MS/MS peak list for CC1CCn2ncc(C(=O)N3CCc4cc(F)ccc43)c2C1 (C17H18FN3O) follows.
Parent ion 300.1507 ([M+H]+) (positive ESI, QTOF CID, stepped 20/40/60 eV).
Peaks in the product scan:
mz,intensity
121.0402,21
136.0564,3
146.0407,4
163.0874,100
300.1513,45
